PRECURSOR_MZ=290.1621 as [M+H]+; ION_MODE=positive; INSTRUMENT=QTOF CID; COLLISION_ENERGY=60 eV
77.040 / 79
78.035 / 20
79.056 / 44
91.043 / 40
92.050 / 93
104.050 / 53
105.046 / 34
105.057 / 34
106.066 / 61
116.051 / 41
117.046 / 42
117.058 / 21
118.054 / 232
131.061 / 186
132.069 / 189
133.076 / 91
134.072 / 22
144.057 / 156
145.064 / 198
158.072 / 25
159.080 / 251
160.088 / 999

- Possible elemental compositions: C14H19N5O2 (+3.3 ppm), C11H23ClF3N3 (+5.4 ppm), C9H17F2N9 (-9.2 ppm); 13 CHNOPSFCl formulas within 10 ppm
- Empirical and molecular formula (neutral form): C14H19N5O2
- Name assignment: 4-({1,3-dimethyl-1H-pyrazolo[3,4-b]pyridin-5-yl}methyl)morpholine-2-carboxamide
- Can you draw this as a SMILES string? Cc1nn(C)c2ncc(CN3CCOC(C(N)=O)C3)cc12
